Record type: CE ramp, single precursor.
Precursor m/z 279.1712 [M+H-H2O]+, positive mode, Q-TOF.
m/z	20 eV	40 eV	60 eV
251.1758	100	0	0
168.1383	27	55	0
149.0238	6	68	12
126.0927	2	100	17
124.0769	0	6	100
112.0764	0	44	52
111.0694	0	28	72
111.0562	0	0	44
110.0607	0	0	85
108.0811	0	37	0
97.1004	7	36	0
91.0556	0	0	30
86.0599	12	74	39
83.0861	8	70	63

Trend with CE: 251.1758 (C14H23N2O2+) dominant early, 124.0769 (C7H10NO+) dominant late.
Q: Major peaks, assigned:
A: 251.1758 C14H23N2O2+; 168.1383 C10H18NO+; 124.0769 C7H10NO+; 112.0764 C6H10NO+; 111.0694 C6H9NO+; 111.0562 C5H7N2O+; 110.0607 C6H8NO+; 97.1004 C7H13+
Q: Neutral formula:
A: C15H24N2O4
Q: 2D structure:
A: C(C)(C)CC(C)(CC(=O)O)C(=O)N(C)c1c(C)noc1C
